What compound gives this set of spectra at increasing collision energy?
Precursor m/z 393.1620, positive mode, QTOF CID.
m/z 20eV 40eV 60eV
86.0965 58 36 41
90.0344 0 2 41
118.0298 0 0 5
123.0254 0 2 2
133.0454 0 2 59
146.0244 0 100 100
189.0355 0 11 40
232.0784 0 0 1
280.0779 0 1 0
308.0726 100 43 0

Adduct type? [M+H]+. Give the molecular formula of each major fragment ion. 308.0726 C18H11FNO3+, 189.0355 C11H6FO2+, 133.0454 C9H6F+, 90.0344 C6H4N+, 86.0965 C5H12N+. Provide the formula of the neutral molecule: C23H21FN2O3. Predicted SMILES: O=C(Nc1ccccc1C(=O)N1CCCCC1)c1ccc(-c2ccccc2F)o1.
